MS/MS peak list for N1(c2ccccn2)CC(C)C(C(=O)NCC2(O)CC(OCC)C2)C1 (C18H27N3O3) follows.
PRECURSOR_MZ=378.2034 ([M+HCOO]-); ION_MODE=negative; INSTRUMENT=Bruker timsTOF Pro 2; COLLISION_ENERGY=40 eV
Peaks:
strong (>30%): 93.0463 245.1171 286.1562
medium (5-30%): 98.0616 162.0936 175.0886 232.1122 268.1454
Collision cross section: 200.2
